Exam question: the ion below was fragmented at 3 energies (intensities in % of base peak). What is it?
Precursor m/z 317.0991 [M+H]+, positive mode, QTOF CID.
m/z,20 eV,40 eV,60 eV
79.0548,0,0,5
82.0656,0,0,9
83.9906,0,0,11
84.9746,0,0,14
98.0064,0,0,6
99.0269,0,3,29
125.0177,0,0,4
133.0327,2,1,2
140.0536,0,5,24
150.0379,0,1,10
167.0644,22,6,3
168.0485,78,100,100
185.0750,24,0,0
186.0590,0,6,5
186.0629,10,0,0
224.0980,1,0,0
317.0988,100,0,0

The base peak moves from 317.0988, C13H21N2O3S2+, at the lowest energy to 168.0485, C8H10NOS+, at the highest.
1. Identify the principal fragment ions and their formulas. 185.0750 C8H13N2OS+, 168.0485 C8H10NOS+, 167.0644 C8H11N2S+, 150.0379 C8H8NS+, 140.0536 C7H10NS+, 84.9746 C3HOS+, 83.9906 C3H2NS+
2. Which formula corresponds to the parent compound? C13H20N2O3S2
3. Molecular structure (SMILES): CC(C)Cc1nc(C(=O)NC2(C)CCS(=O)(=O)C2)cs1
